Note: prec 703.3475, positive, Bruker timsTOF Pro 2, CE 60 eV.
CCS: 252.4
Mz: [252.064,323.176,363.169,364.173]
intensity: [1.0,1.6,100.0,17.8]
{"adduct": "[2M+Na]+", "formula": "C20H24N2O3", "smiles": "CC(C)(O)C1CCCN1C(=O)c1ccc(OCc2ccccc2)nc1"}
